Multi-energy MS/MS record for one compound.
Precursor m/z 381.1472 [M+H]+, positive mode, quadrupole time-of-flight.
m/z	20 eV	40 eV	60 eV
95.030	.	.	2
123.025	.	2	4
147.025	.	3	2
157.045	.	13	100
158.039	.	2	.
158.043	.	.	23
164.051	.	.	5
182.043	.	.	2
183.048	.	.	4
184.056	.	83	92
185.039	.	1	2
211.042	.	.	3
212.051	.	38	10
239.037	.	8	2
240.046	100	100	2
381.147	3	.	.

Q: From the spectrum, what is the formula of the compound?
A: C19H17FN6O2
Q: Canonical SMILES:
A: CCCC(NC(=O)c1ccc2noc(-c3ccc(F)cc3)c2c1)c1nnn[nH]1
